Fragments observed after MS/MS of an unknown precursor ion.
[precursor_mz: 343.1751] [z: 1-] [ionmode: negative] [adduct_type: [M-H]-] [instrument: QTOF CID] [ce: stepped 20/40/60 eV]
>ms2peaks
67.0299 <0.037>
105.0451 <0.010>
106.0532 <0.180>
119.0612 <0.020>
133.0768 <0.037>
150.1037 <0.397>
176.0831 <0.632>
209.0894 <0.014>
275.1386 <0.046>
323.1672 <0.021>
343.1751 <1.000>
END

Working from [M-H]-: M = 343.1751 + 1.0073 = 344.1824 Da.
Tolerance 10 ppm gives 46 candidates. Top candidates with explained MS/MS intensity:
C16H23F3N4O -0.1 ppm, 100%
C14H20N10O +0.6 ppm, 98%
C14H28N6S2 +2.0 ppm, 98%
C11H21FN10O2 -2.7 ppm, 100%
C18H24N4O3 -7.2 ppm, 98%
On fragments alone C16H23F3N4O and C11H21FN10O2 are a draw. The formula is C16H23F3N4O (-0.1 ppm, RDBE 6).
Key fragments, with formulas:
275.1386 C13H18F3N2O-, loss of C3H4N2
176.0831 C9H10N3O-, loss of C7H12F3N
150.1037 C8H12N3-, loss of C8H10F3NO
133.0768 C8H9N2-, loss of C8H13F3N2O
106.0532 C6H6N2-, loss of C10H16F3N2O
Substructure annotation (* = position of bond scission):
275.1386 *C1CCCCN1C(=O)NC1CCC(C(F)(F)F)CC1
176.0831 *C(=O)N1CCCCC1c1cn[nH]c1
150.1037 *N1CCCCC1c1cn[nH]c1
133.0768 *CCCCC(*)c1cn[nH]c1
Identified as O=C(NC1CCC(C(F)(F)F)CC1)N1CCCCC1c1cn[nH]c1 (molecular formula C16H23F3N4O).
